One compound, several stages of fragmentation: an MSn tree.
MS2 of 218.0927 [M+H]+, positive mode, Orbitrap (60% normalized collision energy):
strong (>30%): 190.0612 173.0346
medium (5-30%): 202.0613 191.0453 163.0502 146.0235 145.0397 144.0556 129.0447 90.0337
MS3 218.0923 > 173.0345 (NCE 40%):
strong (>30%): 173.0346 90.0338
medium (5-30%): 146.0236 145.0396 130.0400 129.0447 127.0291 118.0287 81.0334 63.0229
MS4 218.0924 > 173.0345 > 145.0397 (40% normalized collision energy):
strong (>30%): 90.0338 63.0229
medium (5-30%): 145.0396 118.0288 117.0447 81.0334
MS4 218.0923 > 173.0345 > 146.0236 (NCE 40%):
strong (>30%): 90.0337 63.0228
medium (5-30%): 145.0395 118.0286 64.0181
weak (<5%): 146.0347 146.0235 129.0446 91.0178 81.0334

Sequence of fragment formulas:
C11H12N3O2+ -(C2H7N)-> C9H5N2O2+ -(CO)-> C8H5N2O+
C11H12N3O2+ -(C2H7N)-> C9H5N2O2+ -(CHN)-> C8H4NO2+
1. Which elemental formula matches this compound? C11H11N3O2
2. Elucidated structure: CCNc1ncnc2cc(C(=O)O)ccc12
